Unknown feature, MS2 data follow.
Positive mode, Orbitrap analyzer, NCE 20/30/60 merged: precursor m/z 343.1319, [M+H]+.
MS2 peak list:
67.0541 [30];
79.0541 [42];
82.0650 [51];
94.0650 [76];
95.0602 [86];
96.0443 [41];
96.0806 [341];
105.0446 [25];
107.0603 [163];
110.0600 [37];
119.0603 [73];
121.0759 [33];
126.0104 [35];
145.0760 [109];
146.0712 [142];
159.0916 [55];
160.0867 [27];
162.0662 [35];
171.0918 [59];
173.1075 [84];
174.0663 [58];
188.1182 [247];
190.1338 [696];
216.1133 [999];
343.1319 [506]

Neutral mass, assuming [M+H]+: 343.1319 - 1.0073 = 342.1246 Da.
Accurate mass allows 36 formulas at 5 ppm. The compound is C18H19ClN4O (-0.3 ppm, 11 rings plus double bonds).
Observed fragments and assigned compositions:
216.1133 C12H14N3O+, loss of C6H6ClN
190.1338 C11H16N3+, loss of C7H4ClNO
188.1182 C11H14N3+, loss of C7H6ClNO
107.0603 C6H7N2+, loss of C12H13ClN2O
96.0806 C6H10N+, loss of C12H10ClN3O
Bond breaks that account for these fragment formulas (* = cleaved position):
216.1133 *C(=O)N1CCC2CN(c3ccccn3)CC21
190.1338 *N1CCC2CN(c3ccccn3)CC21
188.1182 *N1CCC2CN(c3ccccn3)CC21
Spectrum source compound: O=C(Nc1ccccc1Cl)N1CCC2CN(c3ccccn3)CC21, C18H19ClN4O.
